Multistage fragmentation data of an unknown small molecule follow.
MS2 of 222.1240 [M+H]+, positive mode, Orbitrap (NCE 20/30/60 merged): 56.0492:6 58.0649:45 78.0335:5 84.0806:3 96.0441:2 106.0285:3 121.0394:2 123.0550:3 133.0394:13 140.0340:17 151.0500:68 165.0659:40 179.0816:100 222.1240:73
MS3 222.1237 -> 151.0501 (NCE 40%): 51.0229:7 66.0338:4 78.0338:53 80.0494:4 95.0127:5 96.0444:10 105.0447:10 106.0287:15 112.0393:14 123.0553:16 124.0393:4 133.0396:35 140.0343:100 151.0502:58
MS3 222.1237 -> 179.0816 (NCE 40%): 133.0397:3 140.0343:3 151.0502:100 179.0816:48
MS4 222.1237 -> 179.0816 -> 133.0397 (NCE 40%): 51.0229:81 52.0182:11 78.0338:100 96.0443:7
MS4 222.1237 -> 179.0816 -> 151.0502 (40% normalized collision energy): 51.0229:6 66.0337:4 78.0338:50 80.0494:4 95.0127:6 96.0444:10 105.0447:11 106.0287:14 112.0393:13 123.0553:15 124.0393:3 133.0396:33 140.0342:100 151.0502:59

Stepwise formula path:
C11H16N3O2+ -(C4H9N)-> C7H7N2O2+
C11H16N3O2+ -(C2H5N)-> C9H11N2O2+ -(C2H6O)-> C7H5N2O+
C11H16N3O2+ -(C2H5N)-> C9H11N2O2+ -(C2H4)-> C7H7N2O2+
FORMULA	C11H15N3O2
SMILES	O=C(O)c1ccc(N2CCCNCC2)nc1
